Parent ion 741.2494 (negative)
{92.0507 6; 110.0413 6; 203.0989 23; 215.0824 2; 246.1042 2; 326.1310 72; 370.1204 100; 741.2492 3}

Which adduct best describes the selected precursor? [2M-H]-. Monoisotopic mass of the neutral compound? 371.1281. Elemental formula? C19H18FN3O4. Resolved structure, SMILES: C(C)(C)c1c(C(=O)NCc2ccc(C(=O)O)o2)cnn1-c1ccc(F)cc1. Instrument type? Bruker timsTOF Pro 2. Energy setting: stepped 20/40/60 eV. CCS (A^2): 259.9.
